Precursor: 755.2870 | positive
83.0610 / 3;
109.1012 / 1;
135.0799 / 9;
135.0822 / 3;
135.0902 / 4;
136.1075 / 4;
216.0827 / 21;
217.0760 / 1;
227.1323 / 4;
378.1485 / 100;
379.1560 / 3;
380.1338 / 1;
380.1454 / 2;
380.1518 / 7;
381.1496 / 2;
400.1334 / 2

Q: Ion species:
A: [2M+H]+
Q: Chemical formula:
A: C18H23N3O4S
Q: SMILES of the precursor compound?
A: COc1cccc(C(C)C(=O)N2CCS(=O)(=O)CC2c2cnn(C)c2)c1
Q: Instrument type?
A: Bruker timsTOF Pro 2
Q: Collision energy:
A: 20/40/60 eV combined
